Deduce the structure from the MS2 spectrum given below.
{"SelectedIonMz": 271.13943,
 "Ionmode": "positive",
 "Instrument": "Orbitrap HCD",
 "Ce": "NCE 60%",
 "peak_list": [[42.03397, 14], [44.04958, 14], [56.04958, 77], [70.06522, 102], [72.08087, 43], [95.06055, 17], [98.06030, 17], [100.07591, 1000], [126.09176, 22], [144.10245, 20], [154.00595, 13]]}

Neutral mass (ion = [M+H]+): 271.13943 - 1.0073 = 270.1322 Da.
There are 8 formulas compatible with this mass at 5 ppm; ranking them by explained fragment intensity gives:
C11H18N4O4 -2.4 ppm, 99%
C10H21F2N2O2P +4.7 ppm, 98%
C9H20F2N4OS -1.6 ppm, 96%
C11H21ClF2N2O +4.1 ppm, 93%
With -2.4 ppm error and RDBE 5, C11H18N4O4 fits the fragments better than the alternatives.
Major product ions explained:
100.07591 C5H10NO+, loss of C6H9N3O3; methylene-morpholinium
72.08087 C4H10N+, loss of C7H9N3O4
70.06522 C4H8N+, loss of C7H11N3O4
56.04958 C3H6N+, loss of C8H13N3O4
Proposed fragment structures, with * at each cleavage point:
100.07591 *CN1CCOCC1
Annotated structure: Morinidazole (R enantiomer) (C11H18N4O4), Cc1ncc([N+](=O)[O-])n1CC(O)CN1CCOCC1
